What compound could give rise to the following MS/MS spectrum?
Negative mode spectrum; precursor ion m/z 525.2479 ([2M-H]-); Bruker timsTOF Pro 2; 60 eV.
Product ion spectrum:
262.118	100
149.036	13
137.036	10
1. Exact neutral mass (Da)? 263.1270
2. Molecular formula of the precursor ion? C26H33N6O6-
3. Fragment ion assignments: 262.118 C13H16N3O3-; 149.036 C7H5N2O2-; 137.036 C6H5N2O2-
4. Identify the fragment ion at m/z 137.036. C6H5N2O2-
5. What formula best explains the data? C13H17N3O3
6. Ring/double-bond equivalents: 7
7. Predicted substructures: amide, pyridine, piperidine
8. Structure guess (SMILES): NC(=O)CC1CCN(C(=O)c2ccc(O)nc2)CC1
